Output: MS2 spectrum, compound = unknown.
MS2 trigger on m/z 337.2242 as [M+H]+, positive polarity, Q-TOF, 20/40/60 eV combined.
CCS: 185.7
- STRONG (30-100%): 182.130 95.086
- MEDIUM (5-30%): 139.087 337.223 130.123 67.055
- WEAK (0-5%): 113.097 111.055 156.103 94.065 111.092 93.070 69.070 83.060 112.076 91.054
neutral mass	336.2161
fragments	182.130 C9H16N3O+; 139.087 C7H11N2O+; 130.123 C7H16NO+; 95.086 C7H11+; 67.055 C5H7+
formula	C17H28N4O3
smiles	CC(NC(=O)NC1CCCCC1CO)c1nc(C2CCCC2)no1
name	3-[1-(3-cyclopentyl-1,2,4-oxadiazol-5-yl)ethyl]-1-[2-(hydroxymethyl)cyclohexyl]urea
